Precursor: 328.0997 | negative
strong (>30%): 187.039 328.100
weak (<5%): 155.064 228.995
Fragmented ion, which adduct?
[M-H]-
Which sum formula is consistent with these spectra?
C13H20ClN5OS
State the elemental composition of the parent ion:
C13H19ClN5OS-
What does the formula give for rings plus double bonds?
6
Structural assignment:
Cc1nn(C)c(C(=O)NNC(=S)NC2CCCCC2)c1Cl
Instrument:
Orbitrap ID-X
Energy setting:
NCE 20%
